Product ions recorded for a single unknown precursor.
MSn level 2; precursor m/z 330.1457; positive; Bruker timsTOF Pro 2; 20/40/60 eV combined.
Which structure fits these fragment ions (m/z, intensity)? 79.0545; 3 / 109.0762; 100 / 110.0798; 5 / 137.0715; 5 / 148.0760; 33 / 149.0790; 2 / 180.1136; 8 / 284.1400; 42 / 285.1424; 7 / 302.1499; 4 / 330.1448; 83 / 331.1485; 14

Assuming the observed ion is [M+H]+, M is 330.1457 - 1.0073 = 329.1384 Da.
Tolerance 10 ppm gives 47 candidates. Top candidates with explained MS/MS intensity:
C10H19N9O2S +0.6 ppm, 88%
C14H20FN3O5 -0.8 ppm, 88%
C17H19N3O4 +2.6 ppm, 88%
C12H20ClN7O2 +5.2 ppm, 88%
C11H20N7O3P +5.8 ppm, 88%
Tie-break: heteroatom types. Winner C17H19N3O4 (+2.6 ppm, RDBE 10); runner-up C10H19N9O2S needs more element kinds.
Main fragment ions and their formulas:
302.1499 C16H20N3O3+, loss of carbon monoxide (CO)
284.1400 C16H18N3O2+, loss of formic acid (or H2O + CO) (CH2O2)
180.1136 C9H14N3O+, loss of C8H6O3
148.0760 C9H10NO+, loss of C8H10N2O3
137.0715 C7H9N2O+, loss of C10H11NO3
109.0762 C6H9N2+, loss of C11H11NO4
Give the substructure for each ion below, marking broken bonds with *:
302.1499 *CN(C(=O)Cn1nc(C)cc1C)C(C(=O)O)c1ccccc1*
284.1400 *C1c2ccccc2OCCN1C(=O)Cn1nc(C)cc1C
180.1136 *CCN(*)C(=O)Cn1nc(C)cc1C
148.0760 *C1c2ccccc2OCCN1*
Output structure Cc1cc(C)n(CC(=O)N2CCOc3ccccc3C2C(=O)O)n1, formula C17H19N3O4.
